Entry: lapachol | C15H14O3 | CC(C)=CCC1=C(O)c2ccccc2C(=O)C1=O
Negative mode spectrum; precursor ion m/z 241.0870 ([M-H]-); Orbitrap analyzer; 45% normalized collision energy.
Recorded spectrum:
186.0312 999
213.0549 107
213.0919 77
223.0384 43
226.0627 83
241.0860 65
